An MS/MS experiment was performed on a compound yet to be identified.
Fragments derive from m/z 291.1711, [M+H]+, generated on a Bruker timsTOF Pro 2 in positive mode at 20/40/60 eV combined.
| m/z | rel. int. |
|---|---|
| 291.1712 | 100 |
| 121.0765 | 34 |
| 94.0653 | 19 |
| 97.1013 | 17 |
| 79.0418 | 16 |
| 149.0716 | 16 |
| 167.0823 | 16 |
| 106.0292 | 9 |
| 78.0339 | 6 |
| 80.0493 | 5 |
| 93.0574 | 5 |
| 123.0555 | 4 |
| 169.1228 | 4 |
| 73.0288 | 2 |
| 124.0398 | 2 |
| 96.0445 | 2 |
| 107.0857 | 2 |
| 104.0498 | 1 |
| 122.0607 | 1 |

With [M+H]+ as the ion type, we get M = 291.1711 - 1.0073 = 290.1638.
My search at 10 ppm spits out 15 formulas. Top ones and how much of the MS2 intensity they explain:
C16H22N2O3 +2.7 ppm, 97%
C10H23N6O2P +6.2 ppm, 80%
C9H19FN8O2 +8.0 ppm, 81%
Going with C16H22N2O3 here - most fragments fit it, +2.7 ppm off, RDBE 7.
Diagnostic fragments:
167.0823 C8H11N2O2+, loss of C8H12O
149.0716 C8H9N2O+, loss of C8H14O2
121.0765 C7H9N2+, loss of C9H14O3
106.0292 C6H4NO+, loss of C10H19NO2
97.1013 C7H13+, loss of C9H10N2O3
94.0653 C6H8N+, loss of C10H15NO3
80.0493 C5H6N+, loss of C11H17NO3
79.0418 C5H5N+, loss of C11H18NO3
78.0339 C5H4N+, loss of C11H19NO3
Portions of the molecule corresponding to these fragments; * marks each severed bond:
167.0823 *OCCNC(=O)c1ccncc1
149.0716 *CCNC(=O)c1ccncc1
106.0292 *C(=O)c1ccncc1
97.1013 *C1CCCC(C)C1
Record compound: 2-[(pyridin-4-yl)formamido]ethyl 3-methylcyclohexane-1-carboxylate [C16H22N2O3] CC1CCCC(C(=O)OCCNC(=O)c2ccncc2)C1
